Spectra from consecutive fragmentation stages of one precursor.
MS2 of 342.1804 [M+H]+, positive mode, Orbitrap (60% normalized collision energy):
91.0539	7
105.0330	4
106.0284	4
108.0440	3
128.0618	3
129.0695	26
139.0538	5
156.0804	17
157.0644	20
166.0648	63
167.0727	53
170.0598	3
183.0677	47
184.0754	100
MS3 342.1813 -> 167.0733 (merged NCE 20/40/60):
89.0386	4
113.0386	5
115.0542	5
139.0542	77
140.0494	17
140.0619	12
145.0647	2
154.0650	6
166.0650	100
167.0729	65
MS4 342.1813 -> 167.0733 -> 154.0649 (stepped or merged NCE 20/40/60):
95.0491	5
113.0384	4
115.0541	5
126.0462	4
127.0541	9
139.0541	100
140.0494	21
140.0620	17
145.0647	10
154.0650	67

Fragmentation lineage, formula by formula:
C19H24N3O3+ -(C7H15N2O3)-> C12H9N+ -(CH)-> C11H8N+
1. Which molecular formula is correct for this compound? C19H23N3O3
2. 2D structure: COCC(=O)N1CCN(C(=O)c2c[nH]cc2Cc2ccccc2)CC1
